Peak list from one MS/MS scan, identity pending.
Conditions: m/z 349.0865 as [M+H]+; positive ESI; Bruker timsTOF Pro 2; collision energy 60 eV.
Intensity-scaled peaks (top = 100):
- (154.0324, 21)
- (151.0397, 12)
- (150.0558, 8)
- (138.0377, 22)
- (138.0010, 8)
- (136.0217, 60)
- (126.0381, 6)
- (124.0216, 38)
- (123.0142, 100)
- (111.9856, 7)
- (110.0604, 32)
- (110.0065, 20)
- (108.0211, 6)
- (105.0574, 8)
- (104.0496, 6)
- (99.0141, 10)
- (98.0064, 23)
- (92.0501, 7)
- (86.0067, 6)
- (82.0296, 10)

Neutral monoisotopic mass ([M+H]+): 349.0865 - 1.0073 = 348.0792 Da
Of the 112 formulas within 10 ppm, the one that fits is C16H16N2O5S (+3.5 ppm, RDBE 10).
How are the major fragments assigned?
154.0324 C7H8NOS+, loss of C9H9NO4
138.0377 C7H8NS+, loss of C9H9NO5
136.0217 C7H6NS+, loss of C9H11NO5
124.0216 C6H6NS+, loss of C10H11NO5
123.0142 C6H5NS+, loss of C10H12NO5
110.0604 C6H8NO+, loss of C10H9NO4S
98.0064 C4H4NS+, loss of C12H13NO5
Parts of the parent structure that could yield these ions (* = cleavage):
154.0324 *c1cnc(C2CCCO2)s1
Pretty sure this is 2-methoxy-4-[2-(oxolan-2-yl)-1,3-thiazole-5-amido]benzoic acid, C16H16N2O5S, SMILES COc1cc(NC(=O)c2cnc(C3CCCO3)s2)ccc1C(=O)O.
